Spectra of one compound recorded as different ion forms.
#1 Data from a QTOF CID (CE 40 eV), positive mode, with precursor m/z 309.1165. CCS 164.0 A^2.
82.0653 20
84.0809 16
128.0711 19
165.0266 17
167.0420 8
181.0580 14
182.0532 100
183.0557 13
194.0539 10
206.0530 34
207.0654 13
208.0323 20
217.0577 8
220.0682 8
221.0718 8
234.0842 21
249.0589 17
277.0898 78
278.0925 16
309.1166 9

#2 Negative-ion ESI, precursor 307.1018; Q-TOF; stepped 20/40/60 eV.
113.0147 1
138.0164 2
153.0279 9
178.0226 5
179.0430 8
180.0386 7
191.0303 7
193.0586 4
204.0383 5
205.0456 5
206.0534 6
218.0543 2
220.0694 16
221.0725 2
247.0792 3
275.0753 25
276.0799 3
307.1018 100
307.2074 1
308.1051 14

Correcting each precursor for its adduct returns 308.1092 from 309.1165 as [M+H]+, 308.1091 from 307.1018 as [M-H]-.
Which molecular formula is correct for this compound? C14H14F2N4O2
Fragment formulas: from the [M-H]- precursor, 275.0753 C13H9F2N4O-, 220.0694 C11H8F2N3-, 206.0534 C10H6F2N3-, 180.0386 C8H4F2N3-, 179.0430 C9H5F2N2-
SMILES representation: COC(=O)N1CCC(Nc2ncnc3cc(F)c(F)cc23)C1
